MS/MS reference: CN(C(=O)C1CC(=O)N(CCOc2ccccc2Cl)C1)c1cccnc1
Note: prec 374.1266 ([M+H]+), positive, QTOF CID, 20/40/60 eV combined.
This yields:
large at m/z 374.127 [C19H21ClN3O3+] / 246.125 [C13H16N3O2+] / 163.087 [C9H11N2O+] / 110.061 [C6H8NO+] / 109.077 [C6H9N2+] / 191.082.
medium at m/z 184.053 [C9H11ClNO+].
CCS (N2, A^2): 179.9
